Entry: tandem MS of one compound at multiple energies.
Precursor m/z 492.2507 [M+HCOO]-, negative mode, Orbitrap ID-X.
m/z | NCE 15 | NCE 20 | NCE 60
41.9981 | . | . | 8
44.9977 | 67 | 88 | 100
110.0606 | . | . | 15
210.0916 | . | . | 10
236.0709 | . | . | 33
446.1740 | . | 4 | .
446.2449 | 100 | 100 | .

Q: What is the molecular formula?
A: C27H33N3O3
Q: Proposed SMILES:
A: CC1CCN(C(=O)C2CCN(C(=O)Nc3cccc(-c4ccc5c(c4)CCO5)c3)CC2)CC1
